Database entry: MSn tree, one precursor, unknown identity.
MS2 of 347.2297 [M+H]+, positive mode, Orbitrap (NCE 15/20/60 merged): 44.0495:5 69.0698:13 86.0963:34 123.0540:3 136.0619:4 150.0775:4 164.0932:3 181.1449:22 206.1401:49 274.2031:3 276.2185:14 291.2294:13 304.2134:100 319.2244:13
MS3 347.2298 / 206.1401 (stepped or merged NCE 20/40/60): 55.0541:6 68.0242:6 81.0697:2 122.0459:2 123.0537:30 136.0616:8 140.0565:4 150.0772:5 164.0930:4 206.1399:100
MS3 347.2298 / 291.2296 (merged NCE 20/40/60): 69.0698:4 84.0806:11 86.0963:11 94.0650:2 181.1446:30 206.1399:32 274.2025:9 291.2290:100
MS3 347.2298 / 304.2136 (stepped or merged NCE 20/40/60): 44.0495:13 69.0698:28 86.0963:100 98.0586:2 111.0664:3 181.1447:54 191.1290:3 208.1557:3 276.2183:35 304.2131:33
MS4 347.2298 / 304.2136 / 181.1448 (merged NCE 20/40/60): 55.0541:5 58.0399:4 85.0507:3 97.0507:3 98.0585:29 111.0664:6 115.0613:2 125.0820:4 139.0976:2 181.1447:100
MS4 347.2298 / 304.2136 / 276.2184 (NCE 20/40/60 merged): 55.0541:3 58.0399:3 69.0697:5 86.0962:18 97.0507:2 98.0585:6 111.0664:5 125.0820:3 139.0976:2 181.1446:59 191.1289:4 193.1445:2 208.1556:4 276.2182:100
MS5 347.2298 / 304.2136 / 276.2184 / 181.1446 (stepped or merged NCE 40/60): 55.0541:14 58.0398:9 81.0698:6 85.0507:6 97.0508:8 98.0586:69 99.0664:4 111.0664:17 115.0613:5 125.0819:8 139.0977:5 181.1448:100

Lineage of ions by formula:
C16H27N8O+, minus CN2O gives C15H27N6+
- Which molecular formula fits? C16H26N8O
- Assigned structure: CCC(C)C(C(=O)Nc1n[nH]c(CCC2CCCC2)n1)n1cnnn1
